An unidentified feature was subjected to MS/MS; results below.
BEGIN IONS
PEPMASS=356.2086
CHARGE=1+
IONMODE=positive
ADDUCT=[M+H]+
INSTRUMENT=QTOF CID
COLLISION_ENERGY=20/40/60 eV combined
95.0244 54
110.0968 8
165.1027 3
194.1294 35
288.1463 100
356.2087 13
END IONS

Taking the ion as [M+H]+, the neutral mass is 356.2086 - 1.0073 = 355.2013 Da.
34 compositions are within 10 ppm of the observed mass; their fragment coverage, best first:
C19H25N5O2 +1.4 ppm, 100%
C16H26FN5O3 -1.8 ppm, 100%
C14H26ClN9 +3.8 ppm, 100%
C17H24F3N5 +8.3 ppm, 100%
C14H23F2N9 -8.8 ppm, 100%
Fragment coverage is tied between C19H25N5O2 and C14H26ClN9; the assignment is C19H25N5O2 (+1.4 ppm, RDBE 10).
Breaking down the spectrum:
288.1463 C14H18N5O2+, loss of C5H8
194.1294 C10H16N3O+, loss of C9H10N2O
110.0968 C7H12N+, loss of C12H14N4O2
95.0244 C4H3N2O+, loss of C15H23N3O
For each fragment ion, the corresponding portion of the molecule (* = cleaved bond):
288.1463 *n1nccc1C(=O)N1CC2CCCC2(c2nc(C)no2)C1
194.1294 *N1CC2CCCC2(c2nc(C)no2)C1
110.0968 *N1CC2CCCC2(*)C1
95.0244 *C(=O)c1ccnn1*
ID: o1nc(C)nc1C12CCCC1CN(C(=O)c1ccnn1C1CCCC1)C2  FORMULA: C19H25N5O2
